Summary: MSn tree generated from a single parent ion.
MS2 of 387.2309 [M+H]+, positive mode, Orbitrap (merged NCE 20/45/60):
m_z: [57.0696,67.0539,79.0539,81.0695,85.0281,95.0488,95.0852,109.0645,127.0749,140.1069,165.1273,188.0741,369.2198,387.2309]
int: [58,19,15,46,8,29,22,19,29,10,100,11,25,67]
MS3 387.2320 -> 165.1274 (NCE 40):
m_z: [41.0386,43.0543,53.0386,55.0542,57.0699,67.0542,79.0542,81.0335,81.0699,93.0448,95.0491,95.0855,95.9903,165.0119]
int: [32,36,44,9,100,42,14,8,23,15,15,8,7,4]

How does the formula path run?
C19H35N2O4S+ -(C8H18N2O3S)-> C11H17O+
{"formula": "C19H34N2O4S", "smiles": "CC(C)(C)CCC1(O)CC(C(=O)N2CCOC3(CCS(=N)(=O)CC3)C2)C1"}
